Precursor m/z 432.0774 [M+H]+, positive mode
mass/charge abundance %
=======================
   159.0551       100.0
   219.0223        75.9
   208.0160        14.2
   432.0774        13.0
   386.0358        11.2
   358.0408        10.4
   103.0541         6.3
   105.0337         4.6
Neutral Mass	431.0707
Candidate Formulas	C9H18Cl2F3N7O5 (+0.6 ppm), C11H22N5O7PS2 (+0.7 ppm), C20H18ClN3O4S (-1.2 ppm), C10H24ClFN3O8PS (+1.6 ppm); 144 CHNOPSFCl formulas within 5 ppm
Formula	C20H18ClN3O4S
Neutral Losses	C2H6O (ethanol) to 386.0358
Groups	ester; amide; thioether; benzene ring; aryl chloride
Smiles	CCOC(=O)CN(C(=O)CSc1nnc(-c2ccccc2)o1)c1ccc(Cl)cc1
Instrument	Orbitrap ID-X
Collision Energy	NCE 20%
